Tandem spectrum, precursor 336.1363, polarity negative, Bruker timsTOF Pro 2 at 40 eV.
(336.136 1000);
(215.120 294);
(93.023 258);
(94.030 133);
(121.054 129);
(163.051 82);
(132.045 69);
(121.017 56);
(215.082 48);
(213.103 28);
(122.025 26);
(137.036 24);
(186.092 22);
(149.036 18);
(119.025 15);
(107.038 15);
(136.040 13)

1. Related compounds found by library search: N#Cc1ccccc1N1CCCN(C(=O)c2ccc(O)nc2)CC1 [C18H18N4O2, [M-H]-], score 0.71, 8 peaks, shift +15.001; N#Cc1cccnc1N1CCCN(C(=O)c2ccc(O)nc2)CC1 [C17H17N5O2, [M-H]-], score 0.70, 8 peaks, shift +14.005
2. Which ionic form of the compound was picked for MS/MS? [M-H]-
3. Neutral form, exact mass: 337.1426
4. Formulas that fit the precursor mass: C12H25ClN5O2P (+0.4 ppm), C19H19N3O3 (+2.8 ppm), C17H21F2N3S (+3.4 ppm), C12H16FN9O2 (+7.3 ppm), C12H24N3O6P (+9.8 ppm); 48 CHNOPSFCl formulas within 10 ppm
5. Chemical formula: C19H19N3O3
6. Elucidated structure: Cc1cccc2nc(C3CCN(C(=O)c4ccc(O)cn4)CC3)oc12
7. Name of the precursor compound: 6-[4-(7-methyl-1,3-benzoxazol-2-yl)piperidine-1-carbonyl]pyridin-3-ol
